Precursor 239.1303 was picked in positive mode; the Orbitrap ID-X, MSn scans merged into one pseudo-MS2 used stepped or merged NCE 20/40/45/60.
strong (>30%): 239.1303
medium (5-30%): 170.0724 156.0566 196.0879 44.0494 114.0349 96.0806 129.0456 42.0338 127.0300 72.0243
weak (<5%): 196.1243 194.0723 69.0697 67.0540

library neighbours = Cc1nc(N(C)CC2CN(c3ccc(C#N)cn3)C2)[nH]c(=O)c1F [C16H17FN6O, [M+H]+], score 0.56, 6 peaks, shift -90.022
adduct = [M+H]+
candidate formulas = C11H15FN4O (+0.1 ppm), C13H19ClN2 (-2.7 ppm), C10H22O4S (-3.6 ppm), C8H16F2N4O2 (-4.7 ppm), C14H14N4 (+4.9 ppm); 6 CHNOPSFCl formulas within 5 ppm
formula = C11H15FN4O
fragments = 196.0879 C9H11FN3O+, 170.0724 C7H9FN3O+, 156.0566 C6H7FN3O+, 96.0806 C6H10N+, 44.0494 C2H6N+
smiles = Cc1nc(N2CC3CNCC3C2)[nH]c(=O)c1F
